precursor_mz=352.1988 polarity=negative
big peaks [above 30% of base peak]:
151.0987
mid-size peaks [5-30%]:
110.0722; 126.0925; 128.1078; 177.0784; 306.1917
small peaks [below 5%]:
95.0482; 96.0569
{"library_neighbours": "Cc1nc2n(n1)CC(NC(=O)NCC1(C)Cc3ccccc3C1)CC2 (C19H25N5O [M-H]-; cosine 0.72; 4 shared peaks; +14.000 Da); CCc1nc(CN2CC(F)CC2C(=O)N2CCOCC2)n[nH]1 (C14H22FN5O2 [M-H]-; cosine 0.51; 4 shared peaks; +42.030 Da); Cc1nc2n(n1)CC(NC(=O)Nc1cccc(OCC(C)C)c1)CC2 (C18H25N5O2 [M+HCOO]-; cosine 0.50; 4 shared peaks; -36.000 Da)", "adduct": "[M+HCOO]-", "formula": "C15H25N5O2", "neutral_losses": "CH2O2 (formic acid from the adduct) to 306.1917", "smiles": "Cc1nc2n(n1)CC(NC(=O)NCC1CC(C)(C)CO1)CC2", "instrument": "Bruker timsTOF Pro 2", "collision_energy": "40 eV", "ccs": "193.2"}
